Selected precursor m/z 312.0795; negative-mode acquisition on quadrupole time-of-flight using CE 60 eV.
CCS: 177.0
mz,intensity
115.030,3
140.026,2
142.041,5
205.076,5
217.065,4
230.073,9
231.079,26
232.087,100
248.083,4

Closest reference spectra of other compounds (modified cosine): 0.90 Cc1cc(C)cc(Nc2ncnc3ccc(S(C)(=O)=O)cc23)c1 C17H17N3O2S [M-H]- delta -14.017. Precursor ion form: [M-H]-. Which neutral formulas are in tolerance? C11H15F4N3OS (-1.3 ppm), C8H16FN5O5S (+3.7 ppm), C16H15N3O2S (-5.5 ppm), C9H9F2N9O2 (+6.5 ppm), C16H15ClF3N (+7.2 ppm); 54 CHNOPSFCl formulas within 10 ppm. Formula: C16H15N3O2S. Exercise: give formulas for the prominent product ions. 232.087 C15H10N3-; 205.076 C14H9N2-; 142.041 C8H4N3-. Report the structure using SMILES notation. Cc1cccc(Nc2ncnc3ccc(S(C)(=O)=O)cc23)c1. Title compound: 6-methanesulfonyl-N-(3-methylphenyl)quinazolin-4-amine.
